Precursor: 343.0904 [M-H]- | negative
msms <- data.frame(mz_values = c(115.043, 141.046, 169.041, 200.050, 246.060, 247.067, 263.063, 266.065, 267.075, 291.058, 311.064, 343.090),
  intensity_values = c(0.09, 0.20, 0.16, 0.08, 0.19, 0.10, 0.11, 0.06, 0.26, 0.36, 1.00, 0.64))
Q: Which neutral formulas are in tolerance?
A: C11H20ClF2N4O2P (-1.1 ppm), C18H14F2N2O3 (+1.2 ppm), C10H21FN4O4S2 (-3.3 ppm), C12H24O7S2 (+3.9 ppm), C9H22ClN6O2PS (+7.5 ppm); 92 CHNOPSFCl formulas within 10 ppm
Q: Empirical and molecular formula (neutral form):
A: C18H14F2N2O3
Q: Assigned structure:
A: COC(=O)C(NC(=O)c1cccc2[nH]ccc12)c1cc(F)ccc1F
Q: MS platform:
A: Bruker timsTOF Pro 2
Q: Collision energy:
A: stepped 20/40/60 eV
Q: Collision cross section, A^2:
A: 181.5
